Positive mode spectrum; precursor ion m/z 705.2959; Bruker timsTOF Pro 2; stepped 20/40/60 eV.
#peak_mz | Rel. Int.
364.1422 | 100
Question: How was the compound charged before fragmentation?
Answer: [2M+Na]+
Question: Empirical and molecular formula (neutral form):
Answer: C22H19N3O
Question: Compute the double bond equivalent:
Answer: 15
